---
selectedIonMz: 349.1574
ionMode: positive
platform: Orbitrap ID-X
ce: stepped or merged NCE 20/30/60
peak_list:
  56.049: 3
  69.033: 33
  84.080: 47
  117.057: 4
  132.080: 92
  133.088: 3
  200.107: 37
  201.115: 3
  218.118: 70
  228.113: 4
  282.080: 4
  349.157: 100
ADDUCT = [M+H]+
NEUTRAL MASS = 348.1508
CANDIDATE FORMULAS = C15H22F2N2O5 (+1.3 ppm), C18H24N2O3S (-1.8 ppm), C20H25ClO3 (+2.6 ppm), C11H21FN8O2S (+2.6 ppm); 35 CHNOPSFCl formulas within 5 ppm
FORMULA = C18H24N2O3S
PRECURSOR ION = C18H25N2O3S+
FRAGMENTS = 201.115 C13H15NO+; 200.107 C13H14NO+; 133.088 C9H11N+; 132.080 C9H10N+; 84.080 C5H10N+; 69.033 C4H5O+; 56.049 C3H6N+
DIAGNOSTIC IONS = 84.080 = tetrahydropyridinium (piperidine type)
GROUPS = amide; sulfonamide; benzene ring; piperidine
SMILES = Cc1cc2c(cc1S(=O)(=O)N1CCCCC1)N(C(=O)C1CC1)CC2
NAME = 1-CYCLOPROPANECARBONYL-5-METHYL-6-(PIPERIDINE-1-SULFONYL)-2,3-DIHYDRO-1H-INDOLE
